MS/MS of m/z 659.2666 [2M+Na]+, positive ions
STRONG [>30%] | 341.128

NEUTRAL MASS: 318.1380
FORMULA: C17H19FN2O3
INSTRUMENT: Bruker timsTOF Pro 2
COLLISION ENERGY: 20/40/60 eV combined
CCS: 235.6
